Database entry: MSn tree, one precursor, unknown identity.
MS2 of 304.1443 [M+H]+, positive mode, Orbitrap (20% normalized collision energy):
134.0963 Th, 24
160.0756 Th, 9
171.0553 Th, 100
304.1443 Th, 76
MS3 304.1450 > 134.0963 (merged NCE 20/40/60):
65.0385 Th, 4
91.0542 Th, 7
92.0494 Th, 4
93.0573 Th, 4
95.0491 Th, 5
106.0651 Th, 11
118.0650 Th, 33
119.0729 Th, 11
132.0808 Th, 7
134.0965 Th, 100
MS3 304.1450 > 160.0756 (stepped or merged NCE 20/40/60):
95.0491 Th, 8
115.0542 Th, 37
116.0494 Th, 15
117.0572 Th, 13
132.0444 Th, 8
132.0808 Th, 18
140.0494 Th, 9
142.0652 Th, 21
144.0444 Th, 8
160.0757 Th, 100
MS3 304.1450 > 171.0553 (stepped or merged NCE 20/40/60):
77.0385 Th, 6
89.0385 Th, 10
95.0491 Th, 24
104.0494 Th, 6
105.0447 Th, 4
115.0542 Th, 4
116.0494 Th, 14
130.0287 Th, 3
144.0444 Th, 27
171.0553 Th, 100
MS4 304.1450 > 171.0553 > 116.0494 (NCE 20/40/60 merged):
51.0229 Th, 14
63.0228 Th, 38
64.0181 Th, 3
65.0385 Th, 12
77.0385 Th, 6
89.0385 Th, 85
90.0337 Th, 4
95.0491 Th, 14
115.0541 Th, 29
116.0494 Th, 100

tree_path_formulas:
C19H18N3O+ -(C10H6N2O)-> C9H12N+
C19H18N3O+ -(C9H8N2)-> C10H10NO+
C19H18N3O+ -(C9H11N)-> C10H7N2O+ -(C2HNO)-> C8H6N+
{"formula": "C19H17N3O", "smiles": "CC1CN(C(=O)c2cn[nH]c2-c2ccccc2)c2ccccc21"}
